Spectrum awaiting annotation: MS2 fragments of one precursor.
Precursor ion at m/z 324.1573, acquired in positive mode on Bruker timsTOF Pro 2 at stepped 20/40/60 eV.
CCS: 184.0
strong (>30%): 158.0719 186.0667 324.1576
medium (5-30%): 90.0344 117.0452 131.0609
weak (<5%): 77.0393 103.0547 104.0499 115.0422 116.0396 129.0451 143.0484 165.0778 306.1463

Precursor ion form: [M+H]+. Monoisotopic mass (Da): 323.1495. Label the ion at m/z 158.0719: C9H8N3+. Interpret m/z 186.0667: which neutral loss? C6H10N4. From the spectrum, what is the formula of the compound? C16H17N7O. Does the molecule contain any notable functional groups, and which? amide, benzene ring. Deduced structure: Cn1cnc(-c2ccc(C(=O)Nc3nnc4n3CCCC4)cc2)n1. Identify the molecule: 4-(1-methyl-1H-1,2,4-triazol-3-yl)-N-{5H,6H,7H,8H-[1,2,4]triazolo[4,3-a]pyridin-3-yl}benzamide.
